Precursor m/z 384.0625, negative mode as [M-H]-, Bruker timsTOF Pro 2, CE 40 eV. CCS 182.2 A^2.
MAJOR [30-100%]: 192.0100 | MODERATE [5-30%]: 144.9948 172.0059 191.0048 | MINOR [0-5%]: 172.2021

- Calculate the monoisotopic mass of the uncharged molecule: 385.0708
- Deduce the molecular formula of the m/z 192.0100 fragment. C7H5F3NS-
- Formula: C16H14F3N3O3S
- SMILES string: C1(CC(=O)NCc2cc(C)on2)Sc2ccc(C(F)(F)F)cc2NC1=O
